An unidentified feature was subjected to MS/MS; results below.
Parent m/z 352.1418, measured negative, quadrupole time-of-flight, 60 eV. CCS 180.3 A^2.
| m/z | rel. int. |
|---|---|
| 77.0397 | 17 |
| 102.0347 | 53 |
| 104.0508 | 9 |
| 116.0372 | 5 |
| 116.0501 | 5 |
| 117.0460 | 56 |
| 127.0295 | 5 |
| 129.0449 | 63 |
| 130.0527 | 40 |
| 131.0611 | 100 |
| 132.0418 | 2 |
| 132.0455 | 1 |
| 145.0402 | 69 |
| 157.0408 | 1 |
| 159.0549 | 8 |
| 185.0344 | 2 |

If [M-H]- is correct, the neutral compound is 352.1418 + 1.0073 = 353.1491 Da.
Elemental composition C18H19N5O3 (+0.8 ppm, RDBE 12), picked from 53 formulas within 10 ppm.
Breaking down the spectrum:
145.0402 C8H5N2O-, loss of C10H13N3O2
131.0611 C8H7N2-, loss of C10H11N3O3
129.0449 C8H5N2-, loss of C10H13N3O3
117.0460 C7H5N2-, loss of C11H13N3O3
102.0347 C7H4N-, loss of C11H14N4O3
Bond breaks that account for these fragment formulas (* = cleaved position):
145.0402 *n1c(=O)cnc2ccccc21
All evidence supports C18H19N5O3 with the connectivity Cn1nccc1C1OCCC1NC(=O)Cn1c(=O)cnc2ccccc21.
Other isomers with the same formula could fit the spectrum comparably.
